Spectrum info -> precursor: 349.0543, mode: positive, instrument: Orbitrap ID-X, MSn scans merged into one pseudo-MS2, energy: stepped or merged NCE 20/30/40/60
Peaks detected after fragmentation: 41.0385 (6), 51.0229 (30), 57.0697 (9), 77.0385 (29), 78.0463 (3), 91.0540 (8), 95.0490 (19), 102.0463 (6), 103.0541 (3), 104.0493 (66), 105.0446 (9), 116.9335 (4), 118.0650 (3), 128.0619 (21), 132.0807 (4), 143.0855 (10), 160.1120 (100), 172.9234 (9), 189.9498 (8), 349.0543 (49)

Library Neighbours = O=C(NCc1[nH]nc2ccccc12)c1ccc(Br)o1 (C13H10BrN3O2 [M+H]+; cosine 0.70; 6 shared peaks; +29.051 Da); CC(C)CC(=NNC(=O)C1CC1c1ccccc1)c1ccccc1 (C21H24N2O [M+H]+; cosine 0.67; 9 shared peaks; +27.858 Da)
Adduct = [M+H]+
Formula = C16H17BrN2O2
Precursor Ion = C16H18BrN2O2+
Fragments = 172.9234 C5H2BrO2+; 160.1120 C11H14N+; 143.0855 C11H11+; 128.0619 C10H8+; 105.0446 C6H5N2+; 104.0493 C7H6N+; 77.0385 C6H5+; 51.0229 C4H3+
Groups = amide, benzene ring, furan, aryl bromide
Smiles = CCCCC(=NNC(=O)c1ccc(Br)o1)c1ccccc1
